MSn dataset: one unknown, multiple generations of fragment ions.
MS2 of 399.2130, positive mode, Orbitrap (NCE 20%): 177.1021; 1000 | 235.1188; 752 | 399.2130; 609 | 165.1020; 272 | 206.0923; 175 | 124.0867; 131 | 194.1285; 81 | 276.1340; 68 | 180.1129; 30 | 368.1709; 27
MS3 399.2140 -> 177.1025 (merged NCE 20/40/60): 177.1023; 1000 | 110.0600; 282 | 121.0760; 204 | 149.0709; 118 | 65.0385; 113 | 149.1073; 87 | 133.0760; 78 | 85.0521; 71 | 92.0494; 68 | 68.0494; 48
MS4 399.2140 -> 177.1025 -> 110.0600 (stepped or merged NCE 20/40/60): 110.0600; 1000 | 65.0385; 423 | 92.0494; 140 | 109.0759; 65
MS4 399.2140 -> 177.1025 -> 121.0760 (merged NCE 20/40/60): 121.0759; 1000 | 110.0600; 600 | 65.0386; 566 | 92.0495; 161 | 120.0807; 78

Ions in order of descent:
C20H27N6O3+ -(C10H14N4O2)-> C10H13N2O+ -(C4H5N)-> C6H8NO+
C20H27N6O3+ -(C10H14N4O2)-> C10H13N2O+ -(C3H4O)-> C7H9N2+
Q: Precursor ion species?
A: [M+H]+
Q: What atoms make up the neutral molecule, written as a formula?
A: C20H26N6O3
Q: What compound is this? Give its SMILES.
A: CN1C(=O)CC(C(=O)NCc2cccnc2N2CCOCC2)C1c1nccn1C
